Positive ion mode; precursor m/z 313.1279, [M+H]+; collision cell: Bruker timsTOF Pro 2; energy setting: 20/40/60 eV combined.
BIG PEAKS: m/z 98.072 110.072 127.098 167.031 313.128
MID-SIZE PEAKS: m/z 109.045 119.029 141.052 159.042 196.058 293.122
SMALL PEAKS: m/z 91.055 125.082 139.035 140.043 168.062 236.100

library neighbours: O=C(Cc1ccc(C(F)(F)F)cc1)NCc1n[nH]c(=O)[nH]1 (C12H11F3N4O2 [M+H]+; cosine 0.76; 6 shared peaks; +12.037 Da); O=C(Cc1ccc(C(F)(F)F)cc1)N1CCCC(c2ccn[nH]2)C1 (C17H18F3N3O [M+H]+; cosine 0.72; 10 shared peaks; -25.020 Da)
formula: C14H15F3N4O
smiles: Cc1nnc(CNC(=O)Cc2cccc(C(F)(F)F)c2)n1C
